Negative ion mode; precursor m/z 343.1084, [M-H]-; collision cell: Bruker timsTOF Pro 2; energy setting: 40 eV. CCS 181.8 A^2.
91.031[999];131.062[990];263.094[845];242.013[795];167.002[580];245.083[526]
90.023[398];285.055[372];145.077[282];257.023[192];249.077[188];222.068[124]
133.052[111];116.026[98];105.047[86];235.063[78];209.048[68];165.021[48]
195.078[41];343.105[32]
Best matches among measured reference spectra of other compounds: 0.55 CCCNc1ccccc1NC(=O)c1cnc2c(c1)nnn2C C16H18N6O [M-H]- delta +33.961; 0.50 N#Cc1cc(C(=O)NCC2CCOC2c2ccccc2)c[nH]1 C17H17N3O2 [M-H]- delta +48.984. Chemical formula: C16H17ClN6O. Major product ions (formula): 257.023 C12H6ClN4O-; 235.063 C13H7N4O-; 167.002 C7H4ClN2O-; 145.077 C9H9N2-; 133.052 C6H5N4-; 131.062 C8H7N2-; 116.026 C6H2N3-; 105.047 C6H5N2-. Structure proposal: n1nn(C)c2ncc(C(=O)Nc3cccc(Cl)c3NC(C)C)cc12. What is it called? N-{3-chloro-2-[(propan-2-yl)amino]phenyl}-3-methyl-3H-[1,2,3]triazolo[4,5-b]pyridine-6-carboxamide.
